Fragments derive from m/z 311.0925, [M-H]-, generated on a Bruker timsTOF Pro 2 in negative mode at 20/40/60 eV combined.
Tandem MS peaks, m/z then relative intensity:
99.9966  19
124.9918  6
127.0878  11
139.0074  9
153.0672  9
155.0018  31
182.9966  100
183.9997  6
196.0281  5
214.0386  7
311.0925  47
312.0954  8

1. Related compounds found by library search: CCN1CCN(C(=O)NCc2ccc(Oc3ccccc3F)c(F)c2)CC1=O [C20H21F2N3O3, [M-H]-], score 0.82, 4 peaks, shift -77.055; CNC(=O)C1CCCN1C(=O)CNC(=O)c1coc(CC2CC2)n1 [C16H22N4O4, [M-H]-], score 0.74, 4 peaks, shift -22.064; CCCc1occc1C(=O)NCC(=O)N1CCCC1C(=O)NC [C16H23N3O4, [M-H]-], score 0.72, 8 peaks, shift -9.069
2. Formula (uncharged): C13H17ClN4O3
3. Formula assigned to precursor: C13H16ClN4O3-
4. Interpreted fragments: 214.0386 C8H9ClN3O2-; 182.9966 C7H4ClN2O2-; 155.0018 C6H4ClN2O-; 153.0672 C7H9N2O2-; 139.0074 C6H4ClN2-; 127.0878 C6H11N2O-; 124.9918 C5H2ClN2-; 99.9966 C4H3ClN-
5. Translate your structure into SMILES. CNC(=O)C1CCCN1C(=O)CNC(=O)c1cc(Cl)c[nH]1
